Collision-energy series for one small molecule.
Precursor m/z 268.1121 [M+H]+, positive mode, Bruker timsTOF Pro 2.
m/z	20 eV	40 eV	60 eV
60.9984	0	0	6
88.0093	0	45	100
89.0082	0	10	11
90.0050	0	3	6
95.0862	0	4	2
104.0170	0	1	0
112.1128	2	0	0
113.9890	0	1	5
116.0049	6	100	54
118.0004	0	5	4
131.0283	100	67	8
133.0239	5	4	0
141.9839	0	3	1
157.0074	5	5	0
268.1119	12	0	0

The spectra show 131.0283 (C4H7N2OS+) as the strongest signal at low energy, with 88.0093 (C2H4N2S+) taking its place at high energy.
Annotated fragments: 131.0283 C4H7N2OS+; 116.0049 C3H4N2OS+; 88.0093 C2H4N2S+
Determine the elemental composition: C12H17N3O2S
Elucidated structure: COc1cnc(NC(=O)NCC2CC=CCC2)s1
